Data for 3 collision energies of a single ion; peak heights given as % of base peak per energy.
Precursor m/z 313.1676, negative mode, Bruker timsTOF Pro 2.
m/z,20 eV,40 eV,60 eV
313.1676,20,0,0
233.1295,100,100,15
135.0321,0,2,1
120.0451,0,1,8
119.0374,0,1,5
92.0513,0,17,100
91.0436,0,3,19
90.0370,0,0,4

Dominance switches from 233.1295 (C13H17N2O2-) to 92.0513 (C6H6N-) across the collision energy range.
{"adduct": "[M-H]-", "fragments": "233.1295 C13H17N2O2-, 92.0513 C6H6N-, 91.0436 C6H5N-", "formula": "C17H22N4O2", "name": "4-(2,6-dimethylmorpholine-4-carbonyl)-N-[(1H-pyrazol-3-yl)methyl]aniline", "smiles": "CC1CN(C(=O)c2ccc(NCc3cc[nH]n3)cc2)CC(C)O1"}
